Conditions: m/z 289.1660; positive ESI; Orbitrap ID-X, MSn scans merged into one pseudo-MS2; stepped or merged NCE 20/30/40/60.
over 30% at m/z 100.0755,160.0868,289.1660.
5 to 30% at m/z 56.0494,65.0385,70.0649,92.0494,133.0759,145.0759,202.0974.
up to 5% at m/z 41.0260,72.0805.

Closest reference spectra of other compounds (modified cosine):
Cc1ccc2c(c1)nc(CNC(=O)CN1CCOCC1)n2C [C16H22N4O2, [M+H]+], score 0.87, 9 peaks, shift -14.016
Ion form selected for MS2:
[M+H]+
So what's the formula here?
C15H20N4O2
Top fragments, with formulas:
160.0868 C9H10N3+, 145.0759 C9H9N2+, 133.0759 C8H9N2+, 100.0755 C5H10NO+, 92.0494 C6H6N+, 70.0649 C4H8N+, 65.0385 C5H5+, 56.0494 C3H6N+
Assigned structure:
Cn1c(CNC(=O)CN2CCOCC2)nc2ccccc21
Name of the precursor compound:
N-[(1-methylbenzimidazol-2-yl)methyl]-2-morpholin-4-ylacetamide
